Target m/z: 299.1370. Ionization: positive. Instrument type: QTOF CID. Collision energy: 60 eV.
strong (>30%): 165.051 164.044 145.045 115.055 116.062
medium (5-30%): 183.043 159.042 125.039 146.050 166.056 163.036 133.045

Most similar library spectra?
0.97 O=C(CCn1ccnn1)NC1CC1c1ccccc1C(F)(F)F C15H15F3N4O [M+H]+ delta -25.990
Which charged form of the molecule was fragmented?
[M+H]+
neutral_monoisotopic_mass:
298.1293
What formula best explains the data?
C15H17F3N2O
Which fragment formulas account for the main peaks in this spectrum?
183.043 C10H6F3+; 165.051 C10H7F2+; 145.045 C10H6F+; 116.062 C9H8+; 115.055 C9H7+
SMILES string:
C1CN(C(=O)C2(c3cccc(C(F)(F)F)c3)CC2)CC1N
